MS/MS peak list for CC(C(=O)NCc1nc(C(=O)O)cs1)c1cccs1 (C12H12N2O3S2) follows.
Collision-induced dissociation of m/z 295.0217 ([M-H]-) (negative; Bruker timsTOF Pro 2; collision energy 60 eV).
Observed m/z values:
70.983	55
81.046	6
86.006	7
97.994	50
106.019	4
111.002	10
113.018	100
139.975	13
148.021	5
158.062	3
176.018	3
